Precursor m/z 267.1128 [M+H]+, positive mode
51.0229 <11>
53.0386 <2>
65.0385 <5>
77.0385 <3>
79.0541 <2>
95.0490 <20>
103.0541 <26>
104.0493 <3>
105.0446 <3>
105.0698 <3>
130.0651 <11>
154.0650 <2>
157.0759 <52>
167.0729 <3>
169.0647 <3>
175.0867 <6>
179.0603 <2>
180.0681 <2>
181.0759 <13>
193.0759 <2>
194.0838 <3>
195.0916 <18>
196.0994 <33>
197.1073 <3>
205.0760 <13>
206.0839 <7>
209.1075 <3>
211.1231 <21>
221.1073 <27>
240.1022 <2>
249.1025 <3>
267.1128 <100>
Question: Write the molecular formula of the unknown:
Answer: C16H14N2O2
Question: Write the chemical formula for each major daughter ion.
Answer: 221.1073 C15H13N2+, 205.0760 C14H9N2+, 195.0916 C13H11N2+, 157.0759 C10H9N2+, 95.0490 C6H7O+
Question: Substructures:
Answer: phenol; benzene ring
Question: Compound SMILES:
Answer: Cc1cc2ncc(-c3ccc(O)c(O)c3)nc2cc1C
Question: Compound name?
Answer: Tyrphostin AG1433
Question: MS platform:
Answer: Orbitrap ID-X, MSn scans merged into one pseudo-MS2
Question: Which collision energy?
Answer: stepped or merged NCE 20/40/60
